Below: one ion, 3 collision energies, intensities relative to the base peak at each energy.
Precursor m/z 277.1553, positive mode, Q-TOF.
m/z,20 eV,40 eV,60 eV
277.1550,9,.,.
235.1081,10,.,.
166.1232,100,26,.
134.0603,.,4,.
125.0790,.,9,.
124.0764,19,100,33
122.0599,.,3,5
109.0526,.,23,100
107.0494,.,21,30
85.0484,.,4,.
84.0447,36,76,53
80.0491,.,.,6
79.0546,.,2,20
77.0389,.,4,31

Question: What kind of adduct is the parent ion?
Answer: [M+H]+
Question: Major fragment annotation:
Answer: 235.1081 C12H15N2O3+; 166.1232 C10H16NO+; 124.0764 C7H10NO+; 107.0494 C7H7O+; 84.0447 C4H6NO+; 79.0546 C6H7+; 77.0389 C6H5+
Question: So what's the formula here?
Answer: C15H20N2O3
Question: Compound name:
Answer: N-[3-methyl-4-(propan-2-yloxy)phenyl]-5-oxopyrrolidine-2-carboxamide
Question: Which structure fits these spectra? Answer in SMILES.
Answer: Cc1cc(NC(=O)C2CCC(=O)N2)ccc1OC(C)C
